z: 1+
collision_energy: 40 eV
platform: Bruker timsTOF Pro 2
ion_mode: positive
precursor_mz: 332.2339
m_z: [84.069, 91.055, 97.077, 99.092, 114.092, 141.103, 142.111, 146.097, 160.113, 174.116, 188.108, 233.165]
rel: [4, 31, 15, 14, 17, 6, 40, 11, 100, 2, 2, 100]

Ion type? [M+H]+
So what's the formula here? C19H29N3O2
Give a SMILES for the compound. CC(O)CN1CCN(C(C(=O)N2CCCC2)c2ccccc2)CC1
Compound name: 2-[4-(2-hydroxypropyl)piperazin-1-yl]-2-phenyl-1-(pyrrolidin-1-yl)ethan-1-one
